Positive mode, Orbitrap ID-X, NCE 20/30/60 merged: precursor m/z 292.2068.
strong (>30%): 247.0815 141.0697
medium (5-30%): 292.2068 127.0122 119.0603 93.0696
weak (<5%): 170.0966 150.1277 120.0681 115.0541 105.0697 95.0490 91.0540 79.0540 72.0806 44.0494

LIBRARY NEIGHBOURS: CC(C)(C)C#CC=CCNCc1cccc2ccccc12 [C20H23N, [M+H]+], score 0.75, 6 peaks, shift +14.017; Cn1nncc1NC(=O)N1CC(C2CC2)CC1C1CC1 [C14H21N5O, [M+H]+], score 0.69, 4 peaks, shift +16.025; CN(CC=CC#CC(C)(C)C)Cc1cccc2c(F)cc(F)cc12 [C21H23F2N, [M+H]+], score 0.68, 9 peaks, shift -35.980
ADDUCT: [M+H]+
FORMULA: C21H25N
FRAGMENTS: 141.0697 C11H9+; 93.0696 C7H9+; 91.0540 C7H7+
DIAGNOSTIC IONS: 91.0540 = benzyl/tropylium
RDBE: 10
CLASS: Benzenoids / Naphthalenes
SMILES: CN(CC=CC#CC(C)(C)C)Cc1cccc2ccccc12
NAME: terbinafine
